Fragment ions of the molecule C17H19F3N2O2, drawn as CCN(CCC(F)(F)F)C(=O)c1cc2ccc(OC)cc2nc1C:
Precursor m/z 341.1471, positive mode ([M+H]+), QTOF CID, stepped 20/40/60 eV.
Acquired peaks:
1) 341.148 | 100.0 C17H20F3N2O2+
2) 172.076 | 75.0 C11H10NO+
3) 200.071 | 44.5 C12H10NO2+
4) 157.053 | 15.6 C10H7NO+
5) 129.058 | 14.3 C9H7N+
6) 202.087 | 12.1 C12H12NO2+
7) 145.065 | 8.3
8) 141.057 | 6.3 C10H7N+
CCS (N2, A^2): 176.0
